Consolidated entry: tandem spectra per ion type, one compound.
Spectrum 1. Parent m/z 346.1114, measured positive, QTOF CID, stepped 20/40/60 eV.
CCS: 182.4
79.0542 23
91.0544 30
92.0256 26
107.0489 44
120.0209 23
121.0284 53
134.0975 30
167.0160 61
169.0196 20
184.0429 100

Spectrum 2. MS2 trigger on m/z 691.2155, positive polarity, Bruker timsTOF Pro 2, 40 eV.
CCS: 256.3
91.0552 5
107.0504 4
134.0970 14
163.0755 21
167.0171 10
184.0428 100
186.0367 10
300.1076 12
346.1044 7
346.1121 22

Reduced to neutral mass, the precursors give 345.1041 from 346.1114 as [M+H]+; 345.1041 from 691.2155 as [2M+H]+.
{"formula": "C18H19NO4S", "fragments": "from the [M+H]+ precursor, 184.0429 C8H10NO2S+, 167.0160 C8H7O2S+, 134.0975 C9H12N+, 107.0489 C7H7O+, 91.0544 C7H7+", "smiles": "CCC(NC(=O)c1ccc(S(C)=O)cc1)(C(=O)O)c1ccccc1"}
